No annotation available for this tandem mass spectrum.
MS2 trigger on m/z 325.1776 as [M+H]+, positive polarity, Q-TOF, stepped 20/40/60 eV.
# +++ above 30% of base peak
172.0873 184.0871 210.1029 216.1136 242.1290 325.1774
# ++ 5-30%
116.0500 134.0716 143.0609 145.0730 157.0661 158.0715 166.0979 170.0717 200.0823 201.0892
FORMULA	C17H20N6O
RDBE	11
SMILES	COC1CC(c2nncn2C)N(c2ncnc3cccc(C)c23)C1
NAME	4-[(2S,4R)-4-methoxy-2-(4-methyl-4H-1,2,4-triazol-3-yl)pyrrolidin-1-yl]-5-methylquinazoline
